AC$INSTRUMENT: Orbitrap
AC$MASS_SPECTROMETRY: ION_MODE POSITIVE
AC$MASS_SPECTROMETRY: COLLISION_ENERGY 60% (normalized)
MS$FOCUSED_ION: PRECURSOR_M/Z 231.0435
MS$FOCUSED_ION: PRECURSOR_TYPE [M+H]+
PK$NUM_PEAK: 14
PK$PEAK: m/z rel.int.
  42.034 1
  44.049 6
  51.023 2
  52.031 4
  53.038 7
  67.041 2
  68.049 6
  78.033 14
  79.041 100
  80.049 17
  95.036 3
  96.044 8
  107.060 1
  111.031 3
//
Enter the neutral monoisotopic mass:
230.0361
Looking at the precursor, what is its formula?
C8H11N2O4S+
What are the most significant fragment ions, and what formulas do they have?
80.049 C5H6N+; 79.041 C5H5N+; 78.033 C5H4N+
Determine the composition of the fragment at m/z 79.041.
C5H5N+
How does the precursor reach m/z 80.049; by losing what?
C3H5NO4S
Provide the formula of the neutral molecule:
C8H10N2O4S
IHD?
5
What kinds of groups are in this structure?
carboxylic acid, sulfonamide, pyridine
What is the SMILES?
CN(CC(=O)O)S(=O)(=O)c1cccnc1
